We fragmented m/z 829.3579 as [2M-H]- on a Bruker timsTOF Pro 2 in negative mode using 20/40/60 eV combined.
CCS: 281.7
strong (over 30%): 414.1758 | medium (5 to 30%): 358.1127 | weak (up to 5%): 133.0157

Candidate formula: C21H23F2N5O2. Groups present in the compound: amide; nitrile; benzene ring; piperidine; pyrazole; aryl fluoride. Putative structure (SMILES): CC(C)(C)n1cc(C#N)c(NC(=O)C2CCN(C(=O)c3ccc(F)cc3F)CC2)n1. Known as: N-(1-tert-butyl-4-cyano-1H-pyrazol-3-yl)-1-(2,4-difluorobenzoyl)piperidine-4-carboxamide.
